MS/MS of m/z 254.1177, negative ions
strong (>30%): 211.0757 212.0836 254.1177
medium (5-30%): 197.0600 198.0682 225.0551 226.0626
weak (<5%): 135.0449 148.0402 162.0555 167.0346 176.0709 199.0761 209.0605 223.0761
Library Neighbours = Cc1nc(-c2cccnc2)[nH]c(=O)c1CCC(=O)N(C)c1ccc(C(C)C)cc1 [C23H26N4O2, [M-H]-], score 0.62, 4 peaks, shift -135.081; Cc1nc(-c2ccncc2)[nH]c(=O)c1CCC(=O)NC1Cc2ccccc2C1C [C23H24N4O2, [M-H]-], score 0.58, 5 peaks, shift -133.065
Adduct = [M-H]-
Neutral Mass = 255.1259
Formula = C16H17NO2
Fragments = 223.0761 C15H11O2-, 212.0836 C14H12O2-, 211.0757 C14H11O2-, 198.0682 C13H10O2-, 197.0600 C13H9O2-
Rdbe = 9
Groups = phenol; secondary amine; benzene ring
Smiles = Oc1cc2c(cc1O)C(c1ccccc1)CNCC2
Instrument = Orbitrap ID-X
Collision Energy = NCE 45
